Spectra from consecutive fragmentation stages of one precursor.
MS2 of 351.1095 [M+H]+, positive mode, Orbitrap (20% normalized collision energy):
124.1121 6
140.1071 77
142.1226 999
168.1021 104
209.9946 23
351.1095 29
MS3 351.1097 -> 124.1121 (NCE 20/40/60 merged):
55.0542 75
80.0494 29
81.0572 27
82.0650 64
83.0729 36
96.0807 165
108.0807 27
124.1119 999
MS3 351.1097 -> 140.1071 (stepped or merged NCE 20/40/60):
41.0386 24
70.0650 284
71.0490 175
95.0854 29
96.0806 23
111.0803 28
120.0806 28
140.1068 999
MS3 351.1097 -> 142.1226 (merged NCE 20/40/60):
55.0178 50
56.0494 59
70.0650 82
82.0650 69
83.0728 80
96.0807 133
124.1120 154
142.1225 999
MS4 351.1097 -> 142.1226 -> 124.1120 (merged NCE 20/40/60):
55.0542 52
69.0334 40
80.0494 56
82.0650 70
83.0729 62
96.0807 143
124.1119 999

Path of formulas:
C13H18F3N4O2S+ -(C5H4F3N3O2S)-> C8H14N+
C13H18F3N4O2S+ -(C5H4F3N3OS)-> C8H14NO+
C13H18F3N4O2S+ -(C5H2F3N3OS)-> C8H16NO+ -(H2O)-> C8H14N+
formula	C13H17F3N4O2S
smiles	O=C(Nc1nnc(CC(F)(F)F)s1)N1CCCC1C1CCCO1
